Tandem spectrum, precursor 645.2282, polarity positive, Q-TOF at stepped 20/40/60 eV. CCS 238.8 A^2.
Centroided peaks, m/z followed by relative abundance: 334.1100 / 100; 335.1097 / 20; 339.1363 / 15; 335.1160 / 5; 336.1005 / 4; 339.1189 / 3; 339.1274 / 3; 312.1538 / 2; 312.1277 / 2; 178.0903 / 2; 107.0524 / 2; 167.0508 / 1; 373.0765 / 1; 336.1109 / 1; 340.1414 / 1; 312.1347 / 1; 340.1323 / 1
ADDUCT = [2M+Na]+
NEUTRAL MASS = 311.1191
FORMULA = C15H21NO4S
NAME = N-(1,1-dioxo-1lambda6-thiolan-3-yl)-2-phenoxy-N-propylacetamide
SMILES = CCCN(C(=O)COc1ccccc1)C1CCS(=O)(=O)C1
